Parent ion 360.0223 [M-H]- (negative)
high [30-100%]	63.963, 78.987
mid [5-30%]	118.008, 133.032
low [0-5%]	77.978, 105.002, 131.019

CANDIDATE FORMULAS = C21H9ClFNO2 (-2.8 ppm), C15H17Cl2NO3S (-2.9 ppm), C8H16ClF4N3O2S2 (-3.6 ppm), C16H6F3N3O4 (-4.1 ppm), C11H13Cl2N7OS (+4.5 ppm); 141 CHNOPSFCl formulas within 10 ppm
FORMULA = C15H17Cl2NO3S
PRECURSOR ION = C15H16Cl2NO3S-
SMILES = CS(=O)(=O)C1(C(=O)NC2CC2c2ccc(Cl)cc2Cl)CCC1
NAME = N-[(1R,2S)-2-(2,4-dichlorophenyl)cyclopropyl]-1-methanesulfonylcyclobutane-1-carboxamide
INSTRUMENT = Bruker timsTOF Pro 2
COLLISION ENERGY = 60 eV
CCS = 181.4
